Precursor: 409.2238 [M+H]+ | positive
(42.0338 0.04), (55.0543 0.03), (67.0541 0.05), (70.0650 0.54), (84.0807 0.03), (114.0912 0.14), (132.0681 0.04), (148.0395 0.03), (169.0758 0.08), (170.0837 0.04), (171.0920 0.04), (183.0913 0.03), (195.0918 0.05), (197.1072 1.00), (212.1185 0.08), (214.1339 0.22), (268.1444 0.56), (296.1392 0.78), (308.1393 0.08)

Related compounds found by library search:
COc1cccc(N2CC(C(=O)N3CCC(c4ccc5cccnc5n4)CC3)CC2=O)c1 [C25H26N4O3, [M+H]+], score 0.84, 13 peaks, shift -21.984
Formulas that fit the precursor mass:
C17H33ClF4N2O2 (-0.4 ppm), C23H28N4O3 (+0.9 ppm), C20H29FN4O4 (-1.9 ppm), C14H33N8O2PS (-4.8 ppm); 40 CHNOPSFCl formulas within 5 ppm
What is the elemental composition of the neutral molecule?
C23H28N4O3
What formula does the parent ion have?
C23H29N4O3+
Product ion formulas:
296.1392 C17H18N3O2+, 268.1444 C16H18N3O+, 197.1072 C13H13N2+
Loss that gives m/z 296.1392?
C6H11NO
Key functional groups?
amide, lactam, pyridine, piperidine
Annotation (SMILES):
O=C(C1CC(=O)N(C2CCOCC2)C1)N1CCC(c2ccc3cccnc3n2)CC1
What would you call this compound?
4-[4-(1,8-naphthyridin-2-yl)piperidine-1-carbonyl]-1-(oxan-4-yl)pyrrolidin-2-one
MS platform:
Orbitrap ID-X
CE:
NCE 60%
